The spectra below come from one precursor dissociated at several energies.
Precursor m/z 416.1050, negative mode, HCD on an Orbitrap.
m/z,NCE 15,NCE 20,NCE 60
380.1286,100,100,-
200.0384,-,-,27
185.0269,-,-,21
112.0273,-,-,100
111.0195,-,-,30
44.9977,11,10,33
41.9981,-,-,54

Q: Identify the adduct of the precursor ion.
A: [M+Cl]-
Q: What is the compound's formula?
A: C17H23N3O5S
Q: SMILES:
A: c1cccc(S(=O)(=O)N2CCC(C3(C)NC(=O)NC3=O)CC2)c1COC
